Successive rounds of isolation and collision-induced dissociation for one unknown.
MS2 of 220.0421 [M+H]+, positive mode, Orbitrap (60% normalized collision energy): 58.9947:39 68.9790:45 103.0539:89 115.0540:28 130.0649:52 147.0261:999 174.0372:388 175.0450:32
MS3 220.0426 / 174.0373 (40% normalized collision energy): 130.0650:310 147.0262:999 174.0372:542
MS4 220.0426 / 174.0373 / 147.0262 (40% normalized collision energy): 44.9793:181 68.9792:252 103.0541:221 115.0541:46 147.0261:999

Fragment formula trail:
C11H10NO2S+, minus CH2O2 gives C10H8NS+, minus CHN gives C9H7S+
Assigned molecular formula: C11H9NO2S. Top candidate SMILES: O=C(O)Cc1scnc1-c1ccccc1.
